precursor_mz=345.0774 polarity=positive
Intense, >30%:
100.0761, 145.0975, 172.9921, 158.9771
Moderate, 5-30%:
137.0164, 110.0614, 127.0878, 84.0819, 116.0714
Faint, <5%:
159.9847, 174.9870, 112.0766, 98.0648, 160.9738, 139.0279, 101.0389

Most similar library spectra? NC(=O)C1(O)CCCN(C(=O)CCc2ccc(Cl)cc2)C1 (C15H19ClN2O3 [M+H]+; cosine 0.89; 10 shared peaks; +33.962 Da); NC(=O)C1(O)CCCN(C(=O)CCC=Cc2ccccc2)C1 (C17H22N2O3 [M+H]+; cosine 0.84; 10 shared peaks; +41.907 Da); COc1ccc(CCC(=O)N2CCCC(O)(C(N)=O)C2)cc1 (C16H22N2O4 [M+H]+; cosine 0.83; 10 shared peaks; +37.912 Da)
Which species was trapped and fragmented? [M+H]+
neutral_monoisotopic_mass: 344.0694
Candidate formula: C15H18Cl2N2O3
What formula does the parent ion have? C15H19Cl2N2O3+
Top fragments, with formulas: 172.9921 C8H7Cl2+; 145.0975 C6H13N2O2+; 100.0761 C5H10NO+
Which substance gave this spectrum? 1-[3-(2,4-dichlorophenyl)propanoyl]-3-hydroxypiperidine-3-carboxamide
Q: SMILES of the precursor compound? NC(=O)C1(O)CCCN(C(=O)CCc2ccc(Cl)cc2Cl)C1
MS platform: Bruker timsTOF Pro 2
Energy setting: 40 eV
Collision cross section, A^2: 168.9
